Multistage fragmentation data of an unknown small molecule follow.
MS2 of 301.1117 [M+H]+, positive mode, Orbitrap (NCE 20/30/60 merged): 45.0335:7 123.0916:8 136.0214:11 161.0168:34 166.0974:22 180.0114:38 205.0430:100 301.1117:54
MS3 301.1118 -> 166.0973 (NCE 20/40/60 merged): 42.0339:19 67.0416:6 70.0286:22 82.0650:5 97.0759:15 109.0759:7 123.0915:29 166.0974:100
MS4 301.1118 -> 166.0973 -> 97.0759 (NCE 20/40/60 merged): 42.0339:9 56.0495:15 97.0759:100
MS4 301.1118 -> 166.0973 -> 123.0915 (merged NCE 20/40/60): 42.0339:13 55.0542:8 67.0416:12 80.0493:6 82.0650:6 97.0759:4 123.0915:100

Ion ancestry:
C15H17N4OS+ -(C7H5NS)-> C8H12N3O+ -(C3H3NO)-> C5H9N2+
C15H17N4OS+ -(C7H5NS)-> C8H12N3O+ -(CHNO)-> C7H11N2+
- Which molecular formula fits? C15H16N4OS
- Translate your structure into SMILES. Cc1cc(C)n(CCNC(=O)c2nc3ccccc3s2)n1
